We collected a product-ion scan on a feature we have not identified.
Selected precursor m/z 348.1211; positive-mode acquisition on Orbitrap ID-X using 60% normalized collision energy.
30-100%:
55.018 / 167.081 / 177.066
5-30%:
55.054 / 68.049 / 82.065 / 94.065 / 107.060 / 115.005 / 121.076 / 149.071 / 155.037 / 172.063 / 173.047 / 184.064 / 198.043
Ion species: [M+H]+. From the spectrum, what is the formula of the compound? C16H18ClN5O2. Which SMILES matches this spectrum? O=C(Cn1cnc(C2CC2)cc1=O)N1CC(Cn2cc(Cl)cn2)C1.
